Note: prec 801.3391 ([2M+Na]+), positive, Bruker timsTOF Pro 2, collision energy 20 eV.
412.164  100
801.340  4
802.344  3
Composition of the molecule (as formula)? C23H23N3O3
Any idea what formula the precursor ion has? C46H46N6NaO6+
